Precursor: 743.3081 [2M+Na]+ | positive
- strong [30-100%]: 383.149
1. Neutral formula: C21H20N4O2
2. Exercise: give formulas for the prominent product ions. 383.149 C21H20N4NaO2+
3. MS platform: Bruker timsTOF Pro 2
4. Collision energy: 40 eV
5. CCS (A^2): 272.2
